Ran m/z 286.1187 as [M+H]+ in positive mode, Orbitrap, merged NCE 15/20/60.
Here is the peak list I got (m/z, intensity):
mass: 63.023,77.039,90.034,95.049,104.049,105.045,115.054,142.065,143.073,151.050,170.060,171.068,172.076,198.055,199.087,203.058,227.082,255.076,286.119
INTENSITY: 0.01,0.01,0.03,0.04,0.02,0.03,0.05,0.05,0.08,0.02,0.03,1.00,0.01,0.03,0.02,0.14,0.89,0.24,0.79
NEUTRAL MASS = 285.1113
PRECURSOR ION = C15H16N3O3+
FRAGMENTS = 255.076 C14H11N2O3+; 227.082 C13H11N2O2+; 171.068 C11H9NO+; 143.073 C10H9N+; 142.065 C10H8N+
FORMULA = C15H15N3O3
GROUPS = amide; benzene ring; pyridine
SMILES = CNC(=O)CNC(=O)c1ccnc(Oc2ccccc2)c1
